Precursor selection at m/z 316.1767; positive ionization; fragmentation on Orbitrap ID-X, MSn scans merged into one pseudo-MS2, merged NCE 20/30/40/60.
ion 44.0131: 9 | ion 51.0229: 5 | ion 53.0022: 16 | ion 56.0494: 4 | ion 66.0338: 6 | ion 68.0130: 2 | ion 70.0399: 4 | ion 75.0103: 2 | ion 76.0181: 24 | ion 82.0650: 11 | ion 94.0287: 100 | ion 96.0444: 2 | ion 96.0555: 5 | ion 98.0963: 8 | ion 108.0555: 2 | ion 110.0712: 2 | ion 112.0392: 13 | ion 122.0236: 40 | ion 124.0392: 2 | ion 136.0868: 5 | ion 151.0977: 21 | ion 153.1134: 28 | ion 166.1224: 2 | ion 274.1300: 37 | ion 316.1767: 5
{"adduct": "[M+H]+", "formula": "C16H21N5O2", "precursor_ion": "C16H22N5O2+", "neutral_losses": "C3H6 (propene) to 274.1300", "smiles": "CC(C)n1cnnc1C1CCN(C(=O)c2cncc(O)c2)CC1"}
